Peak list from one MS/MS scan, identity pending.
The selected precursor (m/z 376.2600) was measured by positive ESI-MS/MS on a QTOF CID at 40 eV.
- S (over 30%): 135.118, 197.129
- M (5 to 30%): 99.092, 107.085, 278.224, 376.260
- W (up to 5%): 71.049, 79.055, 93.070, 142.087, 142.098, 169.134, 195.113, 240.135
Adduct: [M+H]+
Formula: C21H33N3O3
Rdbe: 7
Smiles: O=C(CN1CCN(C(=O)C2CCCO2)CC1)NC12CC3CC(CC(C3)C1)C2
